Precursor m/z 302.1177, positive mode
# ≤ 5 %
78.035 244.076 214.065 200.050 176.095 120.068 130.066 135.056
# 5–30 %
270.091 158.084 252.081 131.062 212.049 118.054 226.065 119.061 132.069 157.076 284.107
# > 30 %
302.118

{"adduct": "[M+H]+", "neutral_mass": "301.1096", "candidate_formulas": "C9H20FN3O5S (-1.2 ppm), C12H19N3O4S (+2.6 ppm), C17H16FNO3 (-3.3 ppm), C11H22Cl2FN3O (-6.6 ppm), C14H17F2NO4 (-7.1 ppm); 41 CHNOPSFCl formulas within 10 ppm", "formula": "C12H19N3O4S", "fragments": "270.091 C11H16N3O3S+, 252.081 C11H14N3O2S+, 158.084 C10H10N2+", "smiles": "CNS(=O)(=O)c1ccc(N2CC(OC)CC2CO)nc1", "instrument": "Bruker timsTOF Pro 2", "collision_energy": "stepped 20/40/60 eV", "ccs": "170.3"}
